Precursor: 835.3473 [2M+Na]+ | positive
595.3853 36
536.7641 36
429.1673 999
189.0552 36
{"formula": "C20H27ClN4O3", "precursor_ion": "C40H54Cl2N8NaO6+", "smiles": "Cn1c(CNC(=O)N2CCC(OCC3CCOC3)CC2)nc2cccc(Cl)c21", "instrument": "Bruker timsTOF Pro 2", "collision_energy": "20 eV", "ccs": "271.5"}
